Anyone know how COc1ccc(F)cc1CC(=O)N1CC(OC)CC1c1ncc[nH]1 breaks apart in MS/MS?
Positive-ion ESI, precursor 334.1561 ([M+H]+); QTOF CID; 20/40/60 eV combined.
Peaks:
MZ 69.0463 INT 82 C3H5N2+
MZ 83.0301 INT 44 C5H4F+
MZ 100.0766 INT 130 C5H10NO+
MZ 109.0457 INT 353 C7H6F+
MZ 111.0614 INT 36 C7H8F+
MZ 119.0613 INT 911
MZ 139.0564 INT 306 C8H8FO+
MZ 168.1140 INT 307
MZ 240.1047 INT 84 C12H15FNO3+
MZ 334.1570 INT 999 C17H21FN3O3+
CCS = 175.0
